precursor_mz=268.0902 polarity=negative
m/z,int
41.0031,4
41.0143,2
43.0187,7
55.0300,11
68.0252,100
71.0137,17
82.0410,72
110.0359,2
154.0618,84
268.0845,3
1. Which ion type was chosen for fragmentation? [M-H]-
2. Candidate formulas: C12H13F2N3O2 (-0.4 ppm), C14H17ClFNO (-2.9 ppm), C9H20ClN3O2S (+3.7 ppm), C15H12FN3O (+3.9 ppm); 11 CHNOPSFCl formulas within 5 ppm
3. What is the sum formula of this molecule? C12H13F2N3O2
4. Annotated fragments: 154.0618 C6H8N3O2-; 82.0410 C3H4N3-; 71.0137 C3H3O2-; 68.0252 C2H2N3-; 43.0187 C2H3O-
5. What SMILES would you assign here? CC(O)C(O)(Cn1cncn1)c1ccc(F)cc1F
6. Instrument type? Orbitrap ID-X, MSn scans merged into one pseudo-MS2
7. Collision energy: stepped or merged NCE 15/20/40/60
